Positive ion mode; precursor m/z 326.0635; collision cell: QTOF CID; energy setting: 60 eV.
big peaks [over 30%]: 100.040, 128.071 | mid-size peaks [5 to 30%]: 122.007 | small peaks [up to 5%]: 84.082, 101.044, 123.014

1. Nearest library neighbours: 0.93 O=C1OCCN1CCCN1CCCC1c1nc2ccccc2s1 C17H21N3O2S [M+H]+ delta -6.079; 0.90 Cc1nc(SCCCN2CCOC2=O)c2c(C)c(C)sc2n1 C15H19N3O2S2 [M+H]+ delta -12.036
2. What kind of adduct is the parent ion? [M+H]+
3. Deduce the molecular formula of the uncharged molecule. C13H15N3O3S2
4. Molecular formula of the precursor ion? C13H16N3O3S2+
5. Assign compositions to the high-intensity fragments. 128.071 C6H10NO2+, 123.014 C6H5NS+, 100.040 C4H6NO2+, 84.082 C5H10N+
6. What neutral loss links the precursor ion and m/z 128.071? C7H6N2OS2
7. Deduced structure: Cc1ccsc1-c1nnc(SCCCN2CCOC2=O)o1
